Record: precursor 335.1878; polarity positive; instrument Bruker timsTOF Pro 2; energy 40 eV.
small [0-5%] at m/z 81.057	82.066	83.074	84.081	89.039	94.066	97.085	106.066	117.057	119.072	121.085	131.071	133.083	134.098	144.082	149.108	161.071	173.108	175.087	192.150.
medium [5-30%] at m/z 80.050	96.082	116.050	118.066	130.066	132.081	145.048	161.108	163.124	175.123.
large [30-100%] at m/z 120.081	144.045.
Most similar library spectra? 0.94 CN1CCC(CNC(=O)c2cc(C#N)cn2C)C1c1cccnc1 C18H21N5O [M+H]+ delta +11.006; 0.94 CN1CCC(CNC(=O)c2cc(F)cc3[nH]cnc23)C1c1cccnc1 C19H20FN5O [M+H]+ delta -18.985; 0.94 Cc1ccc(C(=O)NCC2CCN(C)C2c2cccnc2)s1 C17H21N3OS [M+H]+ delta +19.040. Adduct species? [M+H]+. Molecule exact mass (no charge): 334.1794. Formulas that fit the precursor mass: C17H23FN4O2 (+0.1 ppm), C18H27N2O2P (-1.5 ppm), C12H26F4N4S (-2.7 ppm), C20H22N4O (+3.5 ppm), C12H26N6O3S (+5.4 ppm); 29 CHNOPSFCl formulas within 10 ppm. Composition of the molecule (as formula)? C20H22N4O. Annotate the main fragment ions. 175.123 C11H15N2+; 163.124 C10H15N2+; 144.045 C9H6NO+; 132.081 C9H10N+; 130.066 C9H8N+; 120.081 C8H10N+; 116.050 C8H6N+; 96.082 C6H10N+. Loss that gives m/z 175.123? C9H8N2O. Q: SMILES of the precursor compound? O=C(NCC1CCN(C)C1c1cccnc1)c1cc2ccccc2[nH]1.
